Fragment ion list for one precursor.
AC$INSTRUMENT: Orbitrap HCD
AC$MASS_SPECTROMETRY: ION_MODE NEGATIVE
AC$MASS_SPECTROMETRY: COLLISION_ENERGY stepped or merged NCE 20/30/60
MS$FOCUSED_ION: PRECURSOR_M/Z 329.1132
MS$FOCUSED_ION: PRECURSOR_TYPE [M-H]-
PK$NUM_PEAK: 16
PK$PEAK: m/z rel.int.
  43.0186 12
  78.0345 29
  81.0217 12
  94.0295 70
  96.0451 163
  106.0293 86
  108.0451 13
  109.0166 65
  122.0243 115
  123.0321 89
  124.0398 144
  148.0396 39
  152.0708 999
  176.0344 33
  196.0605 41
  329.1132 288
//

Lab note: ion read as [M-H]-, so M = 329.1132 + 1.0073 = 330.1205 Da.
Only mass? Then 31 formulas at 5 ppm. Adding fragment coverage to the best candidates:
C11H19N6O4P -0.2 ppm, 100%
C12H19ClN6O3 -0.7 ppm, 100%
C17H18N2O5 -3.3 ppm, 100%
Equal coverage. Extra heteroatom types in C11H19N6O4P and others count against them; C17H18N2O5 stands (-3.3 ppm, RDBE 10).
Interpreting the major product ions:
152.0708 C8H10NO2-, loss of C9H7NO3
124.0398 C6H6NO2-, loss of C11H11NO3
123.0321 C6H5NO2-, loss of C11H12NO3
122.0243 C6H4NO2-, loss of C11H13NO3
96.0451 C5H6NO-, loss of C12H11NO4
All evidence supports C17H18N2O5 with the connectivity c12ccc(CNC(=O)c3cc(=O)c(OCC)cn3C)cc1OCO2.
